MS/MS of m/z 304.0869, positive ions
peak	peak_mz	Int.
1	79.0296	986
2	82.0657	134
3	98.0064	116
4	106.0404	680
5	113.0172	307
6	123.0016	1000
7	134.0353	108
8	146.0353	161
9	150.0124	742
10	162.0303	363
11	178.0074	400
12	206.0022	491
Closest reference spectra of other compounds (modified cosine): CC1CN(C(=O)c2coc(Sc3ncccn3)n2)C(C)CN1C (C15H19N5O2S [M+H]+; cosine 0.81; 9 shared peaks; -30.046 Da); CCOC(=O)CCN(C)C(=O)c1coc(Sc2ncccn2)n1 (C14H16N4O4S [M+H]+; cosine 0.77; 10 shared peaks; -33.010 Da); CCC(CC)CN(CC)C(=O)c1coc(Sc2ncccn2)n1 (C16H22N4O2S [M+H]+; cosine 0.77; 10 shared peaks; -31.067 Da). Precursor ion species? [M+H]+. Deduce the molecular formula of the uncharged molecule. C13H13N5O2S. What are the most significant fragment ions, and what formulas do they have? 206.0022 C8H4N3O2S+; 178.0074 C7H4N3OS+; 162.0303 C7H4N3O2+; 150.0124 C6H4N3S+; 146.0353 C7H4N3O+; 113.0172 C4H5N2S+; 82.0657 C5H8N+; 79.0296 C4H3N2+. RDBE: 10. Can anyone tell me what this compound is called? N-(1-cyanobutan-2-yl)-2-(pyrimidin-2-ylsulfanyl)-1,3-oxazole-4-carboxamide. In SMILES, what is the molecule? C(=O)(NC(CC)CC#N)c1coc(Sc2ncccn2)n1. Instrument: Bruker timsTOF Pro 2. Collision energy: 40 eV. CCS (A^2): 165.8.
